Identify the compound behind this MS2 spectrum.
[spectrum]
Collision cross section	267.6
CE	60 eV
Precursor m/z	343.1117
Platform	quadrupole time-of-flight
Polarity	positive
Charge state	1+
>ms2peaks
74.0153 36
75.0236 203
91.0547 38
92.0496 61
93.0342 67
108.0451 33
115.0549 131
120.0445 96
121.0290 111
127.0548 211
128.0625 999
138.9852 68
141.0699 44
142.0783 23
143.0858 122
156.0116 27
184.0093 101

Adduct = [M+H]+
Formula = C18H18N2O3S
Smiles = NS(=O)(=O)c1ccc(C(=O)NC2C3CCc4ccccc4C32)cc1
